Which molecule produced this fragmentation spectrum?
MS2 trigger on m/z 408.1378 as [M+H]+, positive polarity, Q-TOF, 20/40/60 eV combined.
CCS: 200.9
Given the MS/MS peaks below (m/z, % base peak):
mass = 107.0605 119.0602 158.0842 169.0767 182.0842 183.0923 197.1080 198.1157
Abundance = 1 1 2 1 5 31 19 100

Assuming [M+H]+, what neutral mass results? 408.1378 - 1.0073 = 407.1305 Da.
Formula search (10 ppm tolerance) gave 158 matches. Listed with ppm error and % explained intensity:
C20H15F2N7O -0.2 ppm, 100%
C22H21N3O3S +0.4 ppm, 100%
C14H17N9O6 +0.8 ppm, 100%
C20H23F2N3S2 +0.9 ppm, 100%
C15H21N9OS2 -1.3 ppm, 100%
Equally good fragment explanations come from C22H21N3O3S and C14H17N9O6. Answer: C22H21N3O3S, with +0.4 ppm error and RDBE 14.
Fragments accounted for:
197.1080 C13H13N2+, loss of C9H9NO3S
183.0923 C12H11N2+, loss of C10H11NO3S
Annotated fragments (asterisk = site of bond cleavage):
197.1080 *Nc1ccccc1Nc1ccc(C)cc1
183.0923 *Nc1ccccc1Nc1ccc(*)cc1
The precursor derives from N-{2-[(4-methylphenyl)amino]phenyl}-2-oxo-1,2,3,4-tetrahydroquinoline-6-sulfonamide (C22H21N3O3S), SMILES Cc1ccc(Nc2ccccc2NS(=O)(=O)c2ccc3c(c2)CCC(=O)N3)cc1.
